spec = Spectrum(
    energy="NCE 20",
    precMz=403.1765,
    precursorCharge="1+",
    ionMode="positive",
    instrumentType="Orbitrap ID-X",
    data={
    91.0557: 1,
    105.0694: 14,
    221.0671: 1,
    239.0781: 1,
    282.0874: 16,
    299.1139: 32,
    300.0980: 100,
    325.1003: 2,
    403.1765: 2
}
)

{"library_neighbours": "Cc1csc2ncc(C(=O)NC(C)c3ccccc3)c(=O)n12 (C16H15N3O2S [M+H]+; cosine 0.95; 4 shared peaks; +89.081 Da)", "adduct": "[M+H]+", "formula": "C23H22N4O3", "smiles": "CC(NC(=O)c1cn(C)c2c(=O)n(Cc3ccccc3)c(=O)[nH]c12)c1ccccc1"}
